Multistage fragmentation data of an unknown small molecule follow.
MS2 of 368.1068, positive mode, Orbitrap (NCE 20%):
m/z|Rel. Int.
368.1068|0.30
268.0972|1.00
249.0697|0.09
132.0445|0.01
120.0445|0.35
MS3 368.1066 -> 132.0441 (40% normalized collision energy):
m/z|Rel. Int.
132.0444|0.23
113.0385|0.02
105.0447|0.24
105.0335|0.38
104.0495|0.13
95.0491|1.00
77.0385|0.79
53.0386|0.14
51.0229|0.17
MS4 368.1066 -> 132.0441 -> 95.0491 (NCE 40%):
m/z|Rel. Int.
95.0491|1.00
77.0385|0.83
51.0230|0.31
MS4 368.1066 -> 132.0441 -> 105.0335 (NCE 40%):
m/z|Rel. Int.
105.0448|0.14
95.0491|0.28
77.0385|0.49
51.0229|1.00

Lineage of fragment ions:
C19H18N3O3S+ -(C11H12N2O2S)-> C8H6NO+ -(CHN)-> C7H5O+
Q: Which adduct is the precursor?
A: [M+H]+
Q: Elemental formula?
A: C19H17N3O3S
Q: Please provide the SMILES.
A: COc1cccc(C=Nc2ccccc2C(=O)Nc2nccs2)c1OC
